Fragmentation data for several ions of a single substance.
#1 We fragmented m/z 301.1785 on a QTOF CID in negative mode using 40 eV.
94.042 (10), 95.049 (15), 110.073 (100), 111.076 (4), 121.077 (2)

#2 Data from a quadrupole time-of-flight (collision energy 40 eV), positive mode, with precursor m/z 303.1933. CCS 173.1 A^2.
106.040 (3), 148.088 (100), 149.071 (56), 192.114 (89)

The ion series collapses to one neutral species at 302.1858 from 301.1785 as [M-H]-; 302.1860 from 303.1933 as [M+H]+.
Write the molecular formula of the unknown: C15H22N6O
Main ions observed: from the [M+H]+ precursor, 192.114 C10H14N3O+, 149.071 C8H9N2O+, 148.088 C8H10N3+, 106.040 C5H4N3+
Structure, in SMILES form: CC(C)c1nncn1CCNC(=O)c1[nH]nc2c1CCCC2
